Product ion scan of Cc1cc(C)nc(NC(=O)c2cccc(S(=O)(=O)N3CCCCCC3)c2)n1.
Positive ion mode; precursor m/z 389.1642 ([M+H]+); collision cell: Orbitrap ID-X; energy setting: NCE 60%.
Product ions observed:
67.0287 | 56
98.0960 | 165 (C6H12N+)
104.0253 | 60
105.0331 | 1000 (C7H5O+)
107.0600 | 65 (C6H7N2+)
120.0202 | 65
121.0280 | 382
125.0705 | 709
168.9951 | 410 (C7H5O3S+)
190.1223 | 315
227.1052 | 111
266.0845 | 88 (C13H16NO3S+)
